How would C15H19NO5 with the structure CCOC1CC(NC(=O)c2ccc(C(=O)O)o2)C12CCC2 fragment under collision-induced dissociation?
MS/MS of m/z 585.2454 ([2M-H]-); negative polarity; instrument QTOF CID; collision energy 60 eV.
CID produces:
strong (>30%): 248.1295 110.0240 136.0400
medium (5-30%): 176.0715 220.0970 202.0868
weak (<5%): 174.0557 109.0160
Collision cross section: 245.3
